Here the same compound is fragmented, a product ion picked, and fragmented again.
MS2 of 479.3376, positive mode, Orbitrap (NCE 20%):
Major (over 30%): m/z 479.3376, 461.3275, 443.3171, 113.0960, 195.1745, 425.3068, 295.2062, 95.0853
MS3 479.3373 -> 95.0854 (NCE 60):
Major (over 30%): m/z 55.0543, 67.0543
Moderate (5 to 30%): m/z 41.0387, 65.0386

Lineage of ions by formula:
C28H47O6+ -(C21H36O6)-> C7H11+
Q: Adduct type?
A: [M+H]+
Q: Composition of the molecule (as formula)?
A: C28H46O6
Q: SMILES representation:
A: CC(C)C(C)CC(O)C(C)(O)C1CCC2(O)C3=CC(=O)C4CC(O)C(O)CC4(C)C3CCC12C
